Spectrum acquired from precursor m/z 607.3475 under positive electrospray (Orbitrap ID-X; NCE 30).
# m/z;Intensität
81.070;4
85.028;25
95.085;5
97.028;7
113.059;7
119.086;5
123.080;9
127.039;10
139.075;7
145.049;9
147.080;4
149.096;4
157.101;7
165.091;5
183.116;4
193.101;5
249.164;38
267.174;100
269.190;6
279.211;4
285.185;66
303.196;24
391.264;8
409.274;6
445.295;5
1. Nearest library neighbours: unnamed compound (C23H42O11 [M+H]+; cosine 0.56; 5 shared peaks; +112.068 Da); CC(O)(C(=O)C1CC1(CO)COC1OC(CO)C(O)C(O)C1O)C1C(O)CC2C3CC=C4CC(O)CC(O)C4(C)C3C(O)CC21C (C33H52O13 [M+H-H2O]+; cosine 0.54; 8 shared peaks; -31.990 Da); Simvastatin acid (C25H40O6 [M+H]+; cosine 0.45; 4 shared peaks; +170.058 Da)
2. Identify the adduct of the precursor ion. [M+H]+
3. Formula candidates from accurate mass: C33H50O10 (-0.3 ppm), C33H54Cl2F2O3 (-2.6 ppm), C30H50N6O3S2 (+2.7 ppm); 179 CHNOPSFCl formulas within 5 ppm
4. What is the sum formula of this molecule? C33H50O10
5. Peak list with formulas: 303.196 C19H27O3+; 285.185 C19H25O2+; 267.174 C19H23O+; 249.164 C19H21+; 145.049 C6H9O4+; 127.039 C6H7O3+; 123.080 C8H11O+; 85.028 C4H5O2+
6. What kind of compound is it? Lipids and lipid-like molecules > Steroids and steroid derivatives > Steroidal glycosides
7. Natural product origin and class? Terpenoids / Steroids / Ergostane steroids
8. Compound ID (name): (1beta,3beta,9xi,11alpha,14xi)-1,3,11-Trihydroxyfurosta-5,20(22),25-trien-27-yl beta-D-glucopyranoside
9. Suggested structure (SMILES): C1(CCC(=C)COC2OC(CO)C(O)C(O)C2O)=C(C)C2C(CC3C4CC=C5CC(O)CC(O)C5(C)C4C(O)CC32C)O1
10. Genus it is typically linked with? Helleborus
